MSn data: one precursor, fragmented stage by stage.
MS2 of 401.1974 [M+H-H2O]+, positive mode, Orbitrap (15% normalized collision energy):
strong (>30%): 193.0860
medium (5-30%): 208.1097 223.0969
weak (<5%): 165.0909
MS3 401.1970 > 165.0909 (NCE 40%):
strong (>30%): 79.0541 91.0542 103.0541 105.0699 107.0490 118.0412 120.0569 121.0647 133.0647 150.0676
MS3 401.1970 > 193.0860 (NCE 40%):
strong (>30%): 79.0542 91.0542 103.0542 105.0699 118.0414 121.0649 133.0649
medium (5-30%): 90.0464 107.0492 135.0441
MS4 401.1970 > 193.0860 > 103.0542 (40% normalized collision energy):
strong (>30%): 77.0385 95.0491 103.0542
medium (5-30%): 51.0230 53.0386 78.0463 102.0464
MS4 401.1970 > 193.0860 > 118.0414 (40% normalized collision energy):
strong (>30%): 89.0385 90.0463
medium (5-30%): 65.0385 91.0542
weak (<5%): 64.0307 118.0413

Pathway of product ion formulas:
C23H29O6+ -(C13H16O4)-> C10H13O2+
C23H29O6+ -(C12H16O3)-> C11H13O3+ -(C3H6O3)-> C8H7+
C23H29O6+ -(C12H16O3)-> C11H13O3+ -(C3H7O2)-> C8H6O+
1. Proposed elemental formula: C23H30O7
2. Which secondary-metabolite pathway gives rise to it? Shikimates and Phenylpropanoids > Lignans
3. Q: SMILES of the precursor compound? C=CCc1cc(OC)c(OC(C)C(O)c2cc(OC)c(OC)c(OC)c2)c(OC)c1
4. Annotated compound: 2-(4-Allyl-2,6-dimethoxyphenoxy)-1-(3,4,5-trimethoxyphenyl)-1-propanol
5. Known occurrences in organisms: Rhaphidophora decursiva
